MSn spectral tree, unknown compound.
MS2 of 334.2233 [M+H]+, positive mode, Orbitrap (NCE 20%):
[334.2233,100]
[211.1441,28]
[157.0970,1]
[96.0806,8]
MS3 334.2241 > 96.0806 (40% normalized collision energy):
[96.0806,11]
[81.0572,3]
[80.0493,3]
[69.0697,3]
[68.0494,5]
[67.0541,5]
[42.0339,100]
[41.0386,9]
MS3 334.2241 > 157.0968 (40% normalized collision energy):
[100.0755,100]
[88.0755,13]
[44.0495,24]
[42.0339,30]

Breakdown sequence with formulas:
C17H28N5O2+ -(C11H18N4O2)-> C6H10N+
C17H28N5O2+ -(C10H15N3)-> C7H13N2O2+
FORMULA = C17H27N5O2
SMILES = Cc1cc(N(C)C2CCN(CC(=O)N3CCOCC3)CC2)ncn1
NAME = 2-{4-[methyl(6-methylpyrimidin-4-yl)amino]piperidin-1-yl}-1-(morpholin-4-yl)ethan-1-one
